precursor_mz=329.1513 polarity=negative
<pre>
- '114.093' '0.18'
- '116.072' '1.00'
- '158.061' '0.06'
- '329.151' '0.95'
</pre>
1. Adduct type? [M-H]-
2. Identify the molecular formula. C18H22N2O4
3. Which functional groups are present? carboxylic acid, amide, benzene ring
4. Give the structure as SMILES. CC(C)C(NC(=O)CCCc1ncc(-c2ccccc2)o1)C(=O)O
5. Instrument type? Bruker timsTOF Pro 2
6. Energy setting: 20/40/60 eV combined
7. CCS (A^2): 182.0
